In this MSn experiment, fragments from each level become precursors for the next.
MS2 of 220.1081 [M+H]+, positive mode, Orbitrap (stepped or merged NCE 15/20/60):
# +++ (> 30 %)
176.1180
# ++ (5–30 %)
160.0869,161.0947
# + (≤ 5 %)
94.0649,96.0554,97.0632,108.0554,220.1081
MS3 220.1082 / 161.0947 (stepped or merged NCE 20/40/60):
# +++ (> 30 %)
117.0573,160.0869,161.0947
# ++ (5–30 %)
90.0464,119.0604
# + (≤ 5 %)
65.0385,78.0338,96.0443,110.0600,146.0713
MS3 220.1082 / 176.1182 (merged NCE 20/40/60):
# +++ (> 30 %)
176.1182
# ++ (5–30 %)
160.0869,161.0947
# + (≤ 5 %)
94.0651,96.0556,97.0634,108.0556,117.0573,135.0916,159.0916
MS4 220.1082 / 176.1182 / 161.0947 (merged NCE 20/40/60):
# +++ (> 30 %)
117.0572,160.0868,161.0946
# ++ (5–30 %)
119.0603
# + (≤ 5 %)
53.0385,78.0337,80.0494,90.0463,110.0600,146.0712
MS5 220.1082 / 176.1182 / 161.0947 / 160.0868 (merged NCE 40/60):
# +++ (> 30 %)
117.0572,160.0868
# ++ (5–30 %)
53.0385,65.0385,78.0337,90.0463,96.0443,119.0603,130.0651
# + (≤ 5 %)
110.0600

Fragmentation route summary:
C11H14N3O2+, minus C2H3O2 gives C9H11N3+
C11H14N3O2+, minus CO2 gives C10H14N3+, minus CH3 gives C9H11N3+, minus H gives C9H10N3+
State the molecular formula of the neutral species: C11H13N3O2
Q: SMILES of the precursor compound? Cc1cc(C(=O)O)c(C)n1-c1ccn(C)n1
